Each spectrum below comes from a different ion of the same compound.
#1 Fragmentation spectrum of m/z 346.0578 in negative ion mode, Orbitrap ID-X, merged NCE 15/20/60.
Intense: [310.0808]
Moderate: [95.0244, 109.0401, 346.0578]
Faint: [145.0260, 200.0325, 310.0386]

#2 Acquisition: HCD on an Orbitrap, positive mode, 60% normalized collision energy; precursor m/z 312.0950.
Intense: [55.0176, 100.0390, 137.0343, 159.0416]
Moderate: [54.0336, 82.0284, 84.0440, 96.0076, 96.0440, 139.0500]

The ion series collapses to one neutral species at 311.0884 from 346.0578 as [M+Cl]-, 311.0877 from 312.0950 as [M+H]+.
What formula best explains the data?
C14H12F3N3O2
Annotated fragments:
from the [M+Cl]- precursor, 310.0808 C14H11F3N3O2-, 109.0401 C5H5N2O-
Which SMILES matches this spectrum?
COc1ncc(C(=O)NCc2ccc(C(F)(F)F)cc2)cn1
Q: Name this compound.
2-METHOXY-N-{[4-(TRIFLUOROMETHYL)PHENYL]METHYL}PYRIMIDINE-5-CARBOXAMIDE
